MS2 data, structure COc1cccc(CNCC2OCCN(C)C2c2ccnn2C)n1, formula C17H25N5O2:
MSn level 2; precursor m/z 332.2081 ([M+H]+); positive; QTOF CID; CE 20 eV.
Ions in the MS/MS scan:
mass/charge: 151.0873 332.2085 182.1295 194.1296 125.0718 122.0609
norm. int.: 100 69 28 16 9 6
ion: [C8H11N2O+] [C17H26N5O2+] [C9H16N3O+] [C10H16N3O+] [C6H9N2O+] [C7H8NO+]
